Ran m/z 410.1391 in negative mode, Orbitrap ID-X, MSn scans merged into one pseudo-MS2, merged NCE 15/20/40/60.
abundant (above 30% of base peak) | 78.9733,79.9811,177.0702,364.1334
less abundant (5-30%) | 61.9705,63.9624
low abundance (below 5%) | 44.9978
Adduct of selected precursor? [M+HCOO]-. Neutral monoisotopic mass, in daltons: 365.1409. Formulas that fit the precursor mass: C17H23N3O4S (-0.1 ppm), C10H23N9O2S2 (-2.0 ppm), C14H21F2N3O6 (+2.9 ppm); 46 CHNOPSFCl formulas within 5 ppm. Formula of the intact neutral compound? C17H23N3O4S. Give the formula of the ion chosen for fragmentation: C18H24N3O6S-. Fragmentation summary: 364.1334 C17H22N3O4S-, 177.0702 C6H13N2O2S-, 79.9811 H2NO2S-, 78.9733 HNO2S-, 61.9705 NOS-. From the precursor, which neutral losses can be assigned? CH2O2 (formic acid from the adduct) to 364.1334. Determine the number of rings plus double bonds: 8. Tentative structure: Cc1oc2ccccc2c1CNC(=O)N1CCC(CS(N)(=O)=O)CC1.
